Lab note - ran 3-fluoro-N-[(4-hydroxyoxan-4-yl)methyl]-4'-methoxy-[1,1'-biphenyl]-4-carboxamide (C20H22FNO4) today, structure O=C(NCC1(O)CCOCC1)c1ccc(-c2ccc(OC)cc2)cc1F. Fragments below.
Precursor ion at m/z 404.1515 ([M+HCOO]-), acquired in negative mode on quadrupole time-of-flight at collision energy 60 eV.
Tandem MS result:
|| ProductMz || intensity || label ||
|| 116.0268 || 70 ||  ||
|| 131.0493 || 410 ||  ||
|| 165.0355 || 46 || C9H6FO2- ||
|| 166.0410 || 155 || C12H6O- ||
|| 166.0476 || 82 ||  ||
|| 181.0657 || 999 || C13H9O- ||
|| 184.0510 || 71 ||  ||
|| 186.0514 || 42 ||  ||
|| 194.0591 || 79 || C13H8NO- ||
|| 201.0738 || 128 || C13H10FO- ||
|| 223.0647 || 39 ||  ||
